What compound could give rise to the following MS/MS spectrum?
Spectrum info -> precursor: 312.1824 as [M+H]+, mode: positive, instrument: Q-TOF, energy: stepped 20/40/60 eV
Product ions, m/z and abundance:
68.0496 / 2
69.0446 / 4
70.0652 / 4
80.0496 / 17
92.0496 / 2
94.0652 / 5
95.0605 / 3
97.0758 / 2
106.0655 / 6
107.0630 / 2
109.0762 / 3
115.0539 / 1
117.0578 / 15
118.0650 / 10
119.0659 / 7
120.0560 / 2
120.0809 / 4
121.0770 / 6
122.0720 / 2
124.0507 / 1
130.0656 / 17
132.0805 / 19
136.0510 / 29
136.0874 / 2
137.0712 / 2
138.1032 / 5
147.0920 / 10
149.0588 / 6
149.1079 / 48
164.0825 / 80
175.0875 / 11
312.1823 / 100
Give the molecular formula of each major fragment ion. 164.0825 C8H10N3O+, 149.1079 C9H13N2+, 136.0510 C6H6N3O+, 132.0805 C9H10N+, 130.0656 C9H8N+
Deduce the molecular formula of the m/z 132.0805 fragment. C9H10N+
Identify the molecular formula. C17H21N5O
Assigned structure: Cn1cc(NC(=O)N2CCCC2c2cccnc2)c(C2CC2)n1
